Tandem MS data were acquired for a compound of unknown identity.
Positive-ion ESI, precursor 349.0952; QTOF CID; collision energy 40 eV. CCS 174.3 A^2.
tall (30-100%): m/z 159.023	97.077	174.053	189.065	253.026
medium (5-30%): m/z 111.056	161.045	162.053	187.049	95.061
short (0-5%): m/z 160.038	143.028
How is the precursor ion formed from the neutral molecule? [M+H]+
What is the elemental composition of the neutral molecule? C13H15F3N4O2S
Propose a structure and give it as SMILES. Cc1c(S(=O)(=O)NCCc2ccc(C(F)(F)F)cn2)cnn1C
